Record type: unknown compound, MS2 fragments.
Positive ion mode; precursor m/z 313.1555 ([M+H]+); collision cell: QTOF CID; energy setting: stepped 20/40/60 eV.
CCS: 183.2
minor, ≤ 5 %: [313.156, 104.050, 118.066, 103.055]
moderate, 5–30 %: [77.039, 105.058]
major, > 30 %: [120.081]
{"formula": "C18H20N2O3", "groups": "ester; amide; methoxy; aniline nitrogen; benzene ring", "smiles": "COC(=O)c1ccc(CNC(=O)CN(C)c2ccccc2)cc1"}
